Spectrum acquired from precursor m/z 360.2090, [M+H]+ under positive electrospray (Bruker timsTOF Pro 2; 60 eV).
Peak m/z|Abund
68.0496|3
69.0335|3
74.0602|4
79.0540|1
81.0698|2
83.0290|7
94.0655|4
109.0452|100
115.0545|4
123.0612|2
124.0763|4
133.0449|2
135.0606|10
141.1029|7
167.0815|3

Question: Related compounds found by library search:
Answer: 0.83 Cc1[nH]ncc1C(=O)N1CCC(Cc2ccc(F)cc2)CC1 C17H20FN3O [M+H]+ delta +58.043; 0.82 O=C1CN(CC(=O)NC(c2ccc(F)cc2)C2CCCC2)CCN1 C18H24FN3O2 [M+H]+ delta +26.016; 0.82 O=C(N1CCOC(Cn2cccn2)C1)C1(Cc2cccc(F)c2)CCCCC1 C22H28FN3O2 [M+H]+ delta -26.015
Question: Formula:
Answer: C20H26FN3O2
Question: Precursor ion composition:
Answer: C20H27FN3O2+
Question: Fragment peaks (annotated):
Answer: 141.1029 C7H13N2O+; 135.0606 C9H8F+; 124.0763 C7H10NO+; 109.0452 C7H6F+; 94.0655 C6H8N+
Question: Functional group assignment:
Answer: amide, urea, benzene ring, aryl fluoride
Question: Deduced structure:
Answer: O=C(NC1CN(C(=O)NC(c2ccccc2F)C2CCCC2)C1)C1CC1
